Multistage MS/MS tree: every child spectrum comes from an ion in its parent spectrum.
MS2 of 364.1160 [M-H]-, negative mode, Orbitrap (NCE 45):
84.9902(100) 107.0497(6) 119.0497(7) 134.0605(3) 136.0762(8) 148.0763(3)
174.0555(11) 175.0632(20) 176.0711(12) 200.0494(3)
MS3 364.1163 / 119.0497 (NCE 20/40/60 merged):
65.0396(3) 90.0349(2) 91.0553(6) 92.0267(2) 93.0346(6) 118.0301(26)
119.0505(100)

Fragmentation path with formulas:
C19H17F3NO3-, minus C11H10F3NO2 gives C8H7O-
Q: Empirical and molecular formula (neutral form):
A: C19H18F3NO3
Q: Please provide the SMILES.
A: CN(Cc1cccc(O)c1)C(=O)C1CC1c1ccccc1OC(F)(F)F
